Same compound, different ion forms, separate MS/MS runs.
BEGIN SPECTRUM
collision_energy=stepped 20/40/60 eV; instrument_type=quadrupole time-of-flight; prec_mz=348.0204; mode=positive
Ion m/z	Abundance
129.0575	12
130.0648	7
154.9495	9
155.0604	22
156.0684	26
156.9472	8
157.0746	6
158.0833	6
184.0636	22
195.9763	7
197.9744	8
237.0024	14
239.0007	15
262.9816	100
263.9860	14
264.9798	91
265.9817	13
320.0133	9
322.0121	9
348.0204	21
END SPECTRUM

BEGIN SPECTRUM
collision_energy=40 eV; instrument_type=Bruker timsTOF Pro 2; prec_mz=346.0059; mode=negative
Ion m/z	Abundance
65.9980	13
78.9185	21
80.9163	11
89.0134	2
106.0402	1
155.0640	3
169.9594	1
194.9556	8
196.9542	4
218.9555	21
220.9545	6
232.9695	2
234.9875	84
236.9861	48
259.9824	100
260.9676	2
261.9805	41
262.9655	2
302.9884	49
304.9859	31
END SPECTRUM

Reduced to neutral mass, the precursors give 347.0131 from 348.0204 as [M+H]+, 347.0132 from 346.0059 as [M-H]-.
formula	C12H10BrN7O
fragments	from the [M+H]+ precursor, 262.9816 C11H8BrN2O+, 237.0024 C10H10BrN2+, 156.0684 C10H8N2+, 155.0604 C10H7N2+, 154.9495 C6H4Br+
smiles	Cc1c(C(=O)Nc2nnn[nH]2)cnn1-c1cccc(Br)c1
